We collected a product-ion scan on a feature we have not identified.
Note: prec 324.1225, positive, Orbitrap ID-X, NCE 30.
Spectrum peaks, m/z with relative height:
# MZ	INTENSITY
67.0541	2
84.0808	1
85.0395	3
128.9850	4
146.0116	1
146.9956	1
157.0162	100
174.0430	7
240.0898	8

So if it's [M+H]+, the molecule itself is 324.1225 - 1.0073 = 323.1152 Da.
26 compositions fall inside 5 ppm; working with C14H18ClN5O2 (+1.0 ppm; RDBE 8).
The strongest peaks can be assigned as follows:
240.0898 C11H15ClN3O+, loss of C3H4N2O
174.0430 C6H9ClN3O+, loss of C8H10N2O
157.0162 C6H6ClN2O+, loss of C8H13N3O
128.9850 C4H2ClN2O+, loss of C10H17N3O
Product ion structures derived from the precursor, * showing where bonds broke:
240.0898 *C1CCCC1NC(=O)c1c(Cl)cnn1CC
174.0430 *NC(=O)c1c(Cl)cnn1CC
157.0162 *C(=O)c1c(Cl)cnn1CC
128.9850 *C(=O)c1c(Cl)cnn1*
Compound: CCn1ncc(Cl)c1C(=O)NC1CCCC1Oc1cn[nH]c1; Formula: C14H18ClN5O2
